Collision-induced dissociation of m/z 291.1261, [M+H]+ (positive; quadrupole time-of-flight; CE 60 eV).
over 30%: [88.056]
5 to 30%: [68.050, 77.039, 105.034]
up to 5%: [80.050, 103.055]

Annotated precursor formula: C14H16FN4O2+
Q: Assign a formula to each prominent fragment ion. 88.056 C4H7FN+; 77.039 C6H5+; 68.050 C4H6N+
Which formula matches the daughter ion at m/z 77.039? C6H5+
How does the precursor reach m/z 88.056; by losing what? C10H9N3O2
Which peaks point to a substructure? 77.039 = phenyl
Suggest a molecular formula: C14H15FN4O2
Calculate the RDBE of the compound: 9
List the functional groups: amide, tertiary amine, benzene ring, pyrrolidine
Identify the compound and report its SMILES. NC(=O)C1CC(F)CN1Cc1nnc(-c2ccccc2)o1
